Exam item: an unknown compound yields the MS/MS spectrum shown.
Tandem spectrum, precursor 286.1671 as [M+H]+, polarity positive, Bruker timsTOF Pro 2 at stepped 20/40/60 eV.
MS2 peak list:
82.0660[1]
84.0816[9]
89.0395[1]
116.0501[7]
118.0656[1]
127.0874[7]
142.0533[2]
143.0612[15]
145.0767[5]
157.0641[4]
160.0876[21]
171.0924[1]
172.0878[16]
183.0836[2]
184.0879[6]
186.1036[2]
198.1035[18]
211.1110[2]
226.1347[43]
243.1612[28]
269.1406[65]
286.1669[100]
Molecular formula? C15H19N5O. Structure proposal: C1C(Nc2ncnc3c(C)cccc23)CCCN1C(N)=O.
